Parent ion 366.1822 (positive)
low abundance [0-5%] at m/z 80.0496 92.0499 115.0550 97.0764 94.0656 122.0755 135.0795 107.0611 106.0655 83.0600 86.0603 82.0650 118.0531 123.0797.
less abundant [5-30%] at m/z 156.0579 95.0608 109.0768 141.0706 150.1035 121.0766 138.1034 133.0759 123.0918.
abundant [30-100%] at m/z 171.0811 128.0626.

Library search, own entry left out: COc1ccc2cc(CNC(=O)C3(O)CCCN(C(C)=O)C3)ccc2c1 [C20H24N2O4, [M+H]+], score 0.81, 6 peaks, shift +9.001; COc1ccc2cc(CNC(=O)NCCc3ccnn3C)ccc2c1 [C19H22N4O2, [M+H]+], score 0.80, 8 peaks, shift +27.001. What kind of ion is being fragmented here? [M+H]+. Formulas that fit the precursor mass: C20H28ClNO3 (-2.3 ppm), C12H25FN7O3P (+2.4 ppm), C21H23N3O3 (+2.7 ppm), C9H23F4N9S (+4.4 ppm), C13H27N5O5S (+4.5 ppm); 53 CHNOPSFCl formulas within 10 ppm. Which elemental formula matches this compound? C21H23N3O3. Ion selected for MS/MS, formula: C21H24N3O3+. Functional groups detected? amide; methoxy; benzene ring; pyrazole. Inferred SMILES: COc1ccc2cccc(CC(=O)NC3CCOC3c3cnn(C)c3)c2c1. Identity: 2-(7-methoxynaphthalen-1-yl)-N-[(2R,3S)-2-(1-methyl-1H-pyrazol-4-yl)oxolan-3-yl]acetamide. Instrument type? Bruker timsTOF Pro 2. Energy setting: 60 eV. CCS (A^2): 179.7.
